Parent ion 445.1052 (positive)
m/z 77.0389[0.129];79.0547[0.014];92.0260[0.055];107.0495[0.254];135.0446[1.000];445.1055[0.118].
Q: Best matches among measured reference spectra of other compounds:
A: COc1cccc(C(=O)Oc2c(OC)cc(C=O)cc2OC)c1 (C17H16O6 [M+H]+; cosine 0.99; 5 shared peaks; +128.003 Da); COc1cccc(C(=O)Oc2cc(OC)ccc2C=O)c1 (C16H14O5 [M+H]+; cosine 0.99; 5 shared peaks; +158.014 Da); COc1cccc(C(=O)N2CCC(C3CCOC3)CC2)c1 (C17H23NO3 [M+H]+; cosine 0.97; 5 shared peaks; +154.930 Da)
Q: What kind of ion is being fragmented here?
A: [M+H]+
Q: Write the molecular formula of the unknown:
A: C19H19F3N2O5S
Q: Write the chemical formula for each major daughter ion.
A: 135.0446 C8H7O2+, 107.0495 C7H7O+, 77.0389 C6H5+
Q: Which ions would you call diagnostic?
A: 135.0446 = methylenedioxybenzyl or methoxybenzoyl, 77.0389 = phenyl
Q: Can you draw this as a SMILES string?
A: COc1cccc(C(=O)N2CCN(S(=O)(=O)c3ccc(OC(F)(F)F)cc3)CC2)c1
Q: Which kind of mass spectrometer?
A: Bruker timsTOF Pro 2
Q: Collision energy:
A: stepped 20/40/60 eV
Q: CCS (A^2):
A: 202.3
